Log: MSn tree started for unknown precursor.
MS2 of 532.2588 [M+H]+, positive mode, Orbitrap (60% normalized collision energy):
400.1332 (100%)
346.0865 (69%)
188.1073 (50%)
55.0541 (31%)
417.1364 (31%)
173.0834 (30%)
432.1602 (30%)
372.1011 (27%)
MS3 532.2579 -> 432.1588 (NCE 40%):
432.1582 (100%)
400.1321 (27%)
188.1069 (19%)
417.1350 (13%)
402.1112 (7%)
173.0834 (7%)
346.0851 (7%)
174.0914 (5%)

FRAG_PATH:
C29H35ClN7O+ -(C5H12N2)-> C24H23ClN5O+
Formula	C29H34ClN7O
Smiles	COc1cc(N2CCC(N3CCN(C)CC3)CC2)ccc1Nc1ncc(Cl)c(-c2c[nH]c3ccccc23)n1
Name	HG-14-10-04
